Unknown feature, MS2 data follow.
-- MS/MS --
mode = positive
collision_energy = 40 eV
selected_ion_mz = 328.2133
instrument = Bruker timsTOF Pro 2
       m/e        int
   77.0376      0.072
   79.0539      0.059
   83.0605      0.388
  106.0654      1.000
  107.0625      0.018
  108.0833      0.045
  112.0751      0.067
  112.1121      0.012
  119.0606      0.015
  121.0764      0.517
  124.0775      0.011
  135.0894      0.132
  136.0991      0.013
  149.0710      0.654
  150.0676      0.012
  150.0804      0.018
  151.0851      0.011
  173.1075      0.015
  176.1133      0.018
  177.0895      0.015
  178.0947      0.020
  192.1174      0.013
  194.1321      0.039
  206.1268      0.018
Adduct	[M+H]+
Formula	C18H25N5O
Groups	lactam; secondary amine; pyridine; imidazole
Smiles	CCN1C(=O)CC(CNCc2cccnc2C)C1c1nccn1C
